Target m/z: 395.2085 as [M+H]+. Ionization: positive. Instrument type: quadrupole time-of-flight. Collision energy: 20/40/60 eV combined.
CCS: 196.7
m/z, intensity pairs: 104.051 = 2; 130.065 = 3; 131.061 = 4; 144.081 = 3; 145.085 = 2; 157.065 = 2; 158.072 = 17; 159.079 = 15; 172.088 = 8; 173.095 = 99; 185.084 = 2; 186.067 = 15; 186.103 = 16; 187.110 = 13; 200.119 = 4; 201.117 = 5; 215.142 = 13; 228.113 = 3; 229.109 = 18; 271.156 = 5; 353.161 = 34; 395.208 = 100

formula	C22H26N4O3
smiles	COc1ccc(OCCNC(=O)c2cc(C3CC3)nc3c2cnn3C(C)C)cc1
